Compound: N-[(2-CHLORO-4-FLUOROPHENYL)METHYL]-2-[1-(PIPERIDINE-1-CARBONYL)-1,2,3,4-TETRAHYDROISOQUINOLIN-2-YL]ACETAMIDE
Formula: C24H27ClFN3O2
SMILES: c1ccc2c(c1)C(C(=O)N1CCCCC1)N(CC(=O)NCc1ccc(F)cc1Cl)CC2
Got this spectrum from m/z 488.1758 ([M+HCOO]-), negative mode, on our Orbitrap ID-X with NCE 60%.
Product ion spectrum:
strong (>30%): 96.0448
medium (5-30%): 44.9977 55.0183 78.0343 140.0346
weak (<5%): 65.9980
